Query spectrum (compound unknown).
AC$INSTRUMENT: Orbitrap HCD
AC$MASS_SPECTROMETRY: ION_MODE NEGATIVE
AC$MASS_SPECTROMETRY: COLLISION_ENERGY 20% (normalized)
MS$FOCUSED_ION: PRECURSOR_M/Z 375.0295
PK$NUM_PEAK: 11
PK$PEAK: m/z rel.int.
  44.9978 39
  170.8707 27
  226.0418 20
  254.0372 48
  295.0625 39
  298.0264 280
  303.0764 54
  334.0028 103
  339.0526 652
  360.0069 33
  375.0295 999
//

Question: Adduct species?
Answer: [M-H]-
Question: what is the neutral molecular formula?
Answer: C18H14Cl2N2O3
Question: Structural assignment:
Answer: c1(Nc2ccccc2C(=O)O)c(Cl)cc(-c2c(C)noc2C)cc1Cl
Question: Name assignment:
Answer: FB23
